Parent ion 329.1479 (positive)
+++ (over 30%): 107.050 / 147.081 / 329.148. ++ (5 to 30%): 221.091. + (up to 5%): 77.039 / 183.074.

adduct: [M+H]+
neutral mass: 328.1399
formula: C16H19F3N2O2
smiles: O=C1C(N(Cc2cccc(O)c2)C2CC2)CCN1CC(F)(F)F
instrument: Bruker timsTOF Pro 2
collision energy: 20 eV
ccs: 169.5
